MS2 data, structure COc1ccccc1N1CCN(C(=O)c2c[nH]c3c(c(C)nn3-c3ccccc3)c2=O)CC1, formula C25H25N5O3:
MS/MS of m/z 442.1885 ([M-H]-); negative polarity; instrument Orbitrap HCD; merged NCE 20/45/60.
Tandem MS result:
BIG PEAKS, over 30%: [442.188 [C25H24N5O3-], 293.104 [C16H13N4O2-], 237.090, 223.075 [C13H9N3O-]]
MID-SIZE PEAKS, 5 to 30%: [222.067 [C13H8N3O-], 319.120 [C18H15N4O2-], 305.104 [C17H13N4O2-], 269.080]
